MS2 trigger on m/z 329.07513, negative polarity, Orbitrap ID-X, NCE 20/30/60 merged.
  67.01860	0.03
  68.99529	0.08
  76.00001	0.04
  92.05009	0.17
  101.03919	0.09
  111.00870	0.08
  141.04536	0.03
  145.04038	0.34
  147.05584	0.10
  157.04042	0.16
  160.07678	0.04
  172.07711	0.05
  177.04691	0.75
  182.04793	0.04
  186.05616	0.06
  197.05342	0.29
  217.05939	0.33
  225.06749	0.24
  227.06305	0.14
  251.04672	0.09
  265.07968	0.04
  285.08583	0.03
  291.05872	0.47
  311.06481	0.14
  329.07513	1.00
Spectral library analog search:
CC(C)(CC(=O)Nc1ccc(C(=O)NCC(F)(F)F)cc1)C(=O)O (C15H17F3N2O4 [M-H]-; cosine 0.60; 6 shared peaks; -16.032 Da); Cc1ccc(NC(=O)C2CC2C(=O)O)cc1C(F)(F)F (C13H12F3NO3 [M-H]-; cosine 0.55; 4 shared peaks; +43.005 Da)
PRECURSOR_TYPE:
[M-H]-
Provide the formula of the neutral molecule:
C14H13F3N2O4
Elemental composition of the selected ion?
C14H12F3N2O4-
Propose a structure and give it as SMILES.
O=C(NCC(F)(F)F)c1ccccc1NC(=O)C1CC1C(=O)O
